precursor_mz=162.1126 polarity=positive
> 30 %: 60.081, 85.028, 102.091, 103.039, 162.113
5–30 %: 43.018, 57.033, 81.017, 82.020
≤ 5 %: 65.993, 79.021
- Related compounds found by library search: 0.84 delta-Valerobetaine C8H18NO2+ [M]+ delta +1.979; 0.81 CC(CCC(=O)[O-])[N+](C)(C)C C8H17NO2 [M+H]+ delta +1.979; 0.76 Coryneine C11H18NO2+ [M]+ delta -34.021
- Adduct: [M]+
- Give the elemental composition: C7H16NO3+
- What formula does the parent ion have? C7H16NO3+
- Compound: L-carnitine
- Annotated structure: C[N+](C)(C)CC(O)CC(=O)O
- Name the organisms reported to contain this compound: Homo sapiens, Caenorhabditis elegans
- Which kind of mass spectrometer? Orbitrap ID-X
- Which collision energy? 30% (normalized)
